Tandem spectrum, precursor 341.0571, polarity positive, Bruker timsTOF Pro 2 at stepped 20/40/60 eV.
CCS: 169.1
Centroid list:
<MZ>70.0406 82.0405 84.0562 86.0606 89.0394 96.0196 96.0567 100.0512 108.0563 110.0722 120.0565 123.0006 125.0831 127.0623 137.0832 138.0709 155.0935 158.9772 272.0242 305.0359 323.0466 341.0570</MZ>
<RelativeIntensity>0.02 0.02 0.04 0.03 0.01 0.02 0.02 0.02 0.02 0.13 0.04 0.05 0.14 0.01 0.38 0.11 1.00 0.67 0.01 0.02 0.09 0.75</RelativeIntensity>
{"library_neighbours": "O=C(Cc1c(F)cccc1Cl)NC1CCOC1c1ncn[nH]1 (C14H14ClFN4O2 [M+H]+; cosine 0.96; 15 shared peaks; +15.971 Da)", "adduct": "[M+H]+", "formula": "C14H14Cl2N4O2", "name": "2-(2,5-dichlorophenyl)-N-[(2R,3S)-2-(1H-1,2,4-triazol-5-yl)oxolan-3-yl]acetamide", "smiles": "c1(C2OCCC2NC(=O)Cc2cc(Cl)ccc2Cl)ncn[nH]1"}
